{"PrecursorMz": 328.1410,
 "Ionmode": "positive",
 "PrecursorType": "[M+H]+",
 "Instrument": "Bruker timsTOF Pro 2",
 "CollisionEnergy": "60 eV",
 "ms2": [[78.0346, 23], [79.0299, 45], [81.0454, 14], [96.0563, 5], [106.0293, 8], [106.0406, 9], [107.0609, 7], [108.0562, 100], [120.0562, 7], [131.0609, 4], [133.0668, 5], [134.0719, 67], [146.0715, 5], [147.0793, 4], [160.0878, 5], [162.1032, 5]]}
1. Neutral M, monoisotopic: 327.1331
2. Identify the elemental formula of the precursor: C16H18N5O3+
3. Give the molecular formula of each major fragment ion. 134.0719 C7H8N3+; 108.0562 C5H6N3+; 81.0454 C4H5N2+; 79.0299 C4H3N2+; 78.0346 C5H4N+
4. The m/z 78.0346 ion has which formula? C5H4N+
5. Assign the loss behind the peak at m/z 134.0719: C9H10N2O3
6. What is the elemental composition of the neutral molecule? C16H17N5O3
7. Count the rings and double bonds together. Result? 11
8. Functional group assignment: carboxylic acid, amide, aniline nitrogen, pyridine, piperidine, pyrimidine
9. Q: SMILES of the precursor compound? O=C(NC1CCN(c2ncccn2)CC1)c1ccc(C(=O)O)nc1
